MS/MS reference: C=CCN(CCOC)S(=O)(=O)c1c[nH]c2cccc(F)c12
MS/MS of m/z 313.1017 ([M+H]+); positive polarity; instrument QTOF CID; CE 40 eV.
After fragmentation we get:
82.0655 (25)[C5H8N+] 84.0814 (184)[C5H10N+] 116.1076 (48)[C6H14NO+] 134.0404 (286)[C8H5FN+] 148.0559 (69) 150.0352 (1000) 163.0673 (50) 173.0631 (42) 174.0716 (104) 175.0758 (53) 182.0073 (20)[C8H5FNOS+] 190.0667 (28) 198.0022 (44)[C8H5FNO2S+]
